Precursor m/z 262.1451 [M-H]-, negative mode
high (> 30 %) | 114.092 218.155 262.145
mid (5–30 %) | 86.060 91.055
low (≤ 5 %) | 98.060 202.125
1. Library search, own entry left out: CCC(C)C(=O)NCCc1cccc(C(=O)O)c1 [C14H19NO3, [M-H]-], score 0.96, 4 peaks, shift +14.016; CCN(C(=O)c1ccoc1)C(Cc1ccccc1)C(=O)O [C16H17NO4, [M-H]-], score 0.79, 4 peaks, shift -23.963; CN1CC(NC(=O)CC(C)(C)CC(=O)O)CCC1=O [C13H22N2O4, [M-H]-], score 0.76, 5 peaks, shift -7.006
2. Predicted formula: C15H21NO3
3. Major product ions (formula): 218.155 C14H20NO-, 202.125 C13H16NO-, 114.092 C6H12NO-, 91.055 C7H7-, 86.060 C4H8NO-
4. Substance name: 3-[2-(2-ethylbutanamido)ethyl]benzoic acid
5. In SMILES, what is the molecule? CCC(CC)C(=O)NCCc1cccc(C(=O)O)c1
6. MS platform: Bruker timsTOF Pro 2
7. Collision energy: 20/40/60 eV combined
8. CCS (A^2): 170.2
